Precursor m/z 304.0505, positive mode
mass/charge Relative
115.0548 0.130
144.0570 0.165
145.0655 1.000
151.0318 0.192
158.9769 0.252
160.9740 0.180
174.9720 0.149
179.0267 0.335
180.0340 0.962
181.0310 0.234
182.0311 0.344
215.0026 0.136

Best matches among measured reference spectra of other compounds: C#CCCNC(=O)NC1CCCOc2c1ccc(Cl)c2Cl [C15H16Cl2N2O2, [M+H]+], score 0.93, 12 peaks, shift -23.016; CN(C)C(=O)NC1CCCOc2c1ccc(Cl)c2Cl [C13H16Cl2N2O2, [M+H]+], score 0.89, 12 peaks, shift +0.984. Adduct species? [M+H]+. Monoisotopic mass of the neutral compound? 303.0429. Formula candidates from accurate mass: C13H15Cl2NO3 (+1.1 ppm), C9H16ClFNO5P (-2.1 ppm), C6H9ClF3N7O2 (-8.6 ppm), C9H11Cl2N7O (+9.9 ppm); 58 CHNOPSFCl formulas within 10 ppm. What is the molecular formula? C13H15Cl2NO3. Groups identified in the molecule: amide, methoxy, benzene ring, aryl chloride. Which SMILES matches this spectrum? COCC(=O)NC1CCCOc2c1ccc(Cl)c2Cl. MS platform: Bruker timsTOF Pro 2. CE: 40 eV. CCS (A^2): 164.1.
